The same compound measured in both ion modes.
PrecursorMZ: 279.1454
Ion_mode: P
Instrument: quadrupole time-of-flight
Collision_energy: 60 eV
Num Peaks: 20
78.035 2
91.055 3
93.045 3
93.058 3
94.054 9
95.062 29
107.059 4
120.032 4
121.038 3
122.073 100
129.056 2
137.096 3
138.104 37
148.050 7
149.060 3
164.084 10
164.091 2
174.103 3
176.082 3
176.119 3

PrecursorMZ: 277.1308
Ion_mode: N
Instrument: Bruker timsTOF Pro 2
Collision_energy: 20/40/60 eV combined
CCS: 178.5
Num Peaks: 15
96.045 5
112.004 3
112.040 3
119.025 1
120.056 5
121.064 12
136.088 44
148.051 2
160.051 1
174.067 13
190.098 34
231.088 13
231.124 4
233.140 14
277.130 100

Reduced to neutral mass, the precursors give 278.1381 from 279.1454 as [M+H]+, 278.1381 from 277.1308 as [M-H]-.
From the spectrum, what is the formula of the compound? C13H18N4O3. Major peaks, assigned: from the [M-H]- precursor, 233.140 C12H17N4O-, 231.088 C11H11N4O2-, 190.098 C10H12N3O-, 174.067 C9H8N3O-, 136.088 C7H10N3-. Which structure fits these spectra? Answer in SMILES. N(C)(C)c1cncc(NC(=O)C2CCC(C(=O)O)N2)c1. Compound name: (2S,5R)-5-{[5-(dimethylamino)pyridin-3-yl]carbamoyl}pyrrolidine-2-carboxylic acid.
